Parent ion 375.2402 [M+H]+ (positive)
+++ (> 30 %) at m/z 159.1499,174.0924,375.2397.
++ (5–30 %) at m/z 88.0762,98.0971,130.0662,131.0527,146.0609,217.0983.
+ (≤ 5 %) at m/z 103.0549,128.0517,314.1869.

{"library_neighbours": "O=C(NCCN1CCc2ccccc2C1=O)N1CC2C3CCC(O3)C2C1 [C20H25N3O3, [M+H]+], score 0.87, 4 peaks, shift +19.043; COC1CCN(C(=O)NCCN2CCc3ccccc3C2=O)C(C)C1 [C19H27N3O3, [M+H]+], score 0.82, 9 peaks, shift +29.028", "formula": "C20H30N4O3", "smiles": "CC1(C)CN(C(=O)NCCN2CCc3ccccc3C2=O)CCN1CCO", "instrument": "Bruker timsTOF Pro 2", "collision_energy": "stepped 20/40/60 eV", "ccs": "182.3"}
